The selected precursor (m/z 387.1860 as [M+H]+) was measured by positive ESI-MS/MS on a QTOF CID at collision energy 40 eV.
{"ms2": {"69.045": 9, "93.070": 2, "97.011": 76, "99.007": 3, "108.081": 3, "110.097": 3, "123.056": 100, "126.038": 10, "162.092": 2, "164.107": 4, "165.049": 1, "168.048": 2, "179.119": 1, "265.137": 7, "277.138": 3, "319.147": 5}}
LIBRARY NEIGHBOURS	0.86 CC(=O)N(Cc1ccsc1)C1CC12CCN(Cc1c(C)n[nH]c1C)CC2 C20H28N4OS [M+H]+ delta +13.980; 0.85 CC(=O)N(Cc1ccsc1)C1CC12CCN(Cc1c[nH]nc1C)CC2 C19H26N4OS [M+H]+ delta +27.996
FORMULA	C20H26N4O2S
RDBE	10
SMILES	CC(=O)N(Cc1ccsc1)C1CC12CCN(C(=O)CCn1cccn1)CC2
NAME	N-{6-[3-(1H-pyrazol-1-yl)propanoyl]-6-azaspiro[2.5]octan-1-yl}-N-[(thiophen-3-yl)methyl]acetamide
